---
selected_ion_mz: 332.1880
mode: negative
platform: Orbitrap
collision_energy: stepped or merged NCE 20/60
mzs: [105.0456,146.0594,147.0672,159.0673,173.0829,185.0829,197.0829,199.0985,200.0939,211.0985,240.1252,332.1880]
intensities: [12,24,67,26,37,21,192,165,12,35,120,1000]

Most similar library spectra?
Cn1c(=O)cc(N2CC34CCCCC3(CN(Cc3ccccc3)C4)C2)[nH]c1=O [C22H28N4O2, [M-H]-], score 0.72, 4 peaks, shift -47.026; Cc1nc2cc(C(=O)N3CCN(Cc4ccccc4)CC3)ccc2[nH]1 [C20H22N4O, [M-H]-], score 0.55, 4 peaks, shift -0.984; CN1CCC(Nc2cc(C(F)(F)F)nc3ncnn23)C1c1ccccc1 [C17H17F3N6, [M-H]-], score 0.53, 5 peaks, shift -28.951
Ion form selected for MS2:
[M-H]-
Formula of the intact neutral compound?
C20H23N5
Annotation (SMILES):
C12CN(Cc3ccccc3)CC1CN(c1ncnc3cc(C)[nH]c13)C2
Known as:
2-benzyl-5-{6-methyl-5H-pyrrolo[3,2-d]pyrimidin-4-yl}-octahydropyrrolo[3,4-c]pyrrole
